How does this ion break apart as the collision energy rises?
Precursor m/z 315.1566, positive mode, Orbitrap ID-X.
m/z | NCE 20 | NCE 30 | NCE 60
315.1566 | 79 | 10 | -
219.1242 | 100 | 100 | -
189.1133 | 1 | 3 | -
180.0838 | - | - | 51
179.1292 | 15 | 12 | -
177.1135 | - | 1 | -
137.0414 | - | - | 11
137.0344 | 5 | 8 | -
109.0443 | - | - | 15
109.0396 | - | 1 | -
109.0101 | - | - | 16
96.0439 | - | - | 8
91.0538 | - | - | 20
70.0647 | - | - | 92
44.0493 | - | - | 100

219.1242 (C11H15N4O+) is most intense at low collision energy but is overtaken by 44.0493 (C2H6N+) at high collision energy.
- Precursor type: [M+H]+
- Major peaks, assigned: 219.1242 C11H15N4O+, 179.1292 C9H15N4+, 70.0647 C4H8N+, 44.0493 C2H6N+
- Neutral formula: C15H18N6O2
- Structure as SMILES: c1cc(N2CCCC2)nc(CNC(=O)COc2ncccn2)n1
